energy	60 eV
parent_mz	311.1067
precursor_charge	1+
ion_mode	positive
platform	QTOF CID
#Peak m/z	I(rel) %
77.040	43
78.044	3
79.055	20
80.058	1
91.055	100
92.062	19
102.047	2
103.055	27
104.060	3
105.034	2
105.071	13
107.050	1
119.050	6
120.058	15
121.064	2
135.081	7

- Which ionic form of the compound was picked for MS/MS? [M+H]+
- Peak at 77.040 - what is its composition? C6H5+
- Which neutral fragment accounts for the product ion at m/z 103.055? C6H12N2O4S
- Empirical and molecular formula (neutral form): C14H18N2O4S
- Structure, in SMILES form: Cc1cc(C)c(OC)c(S(=O)(=O)Nc2c(C)noc2C)c1
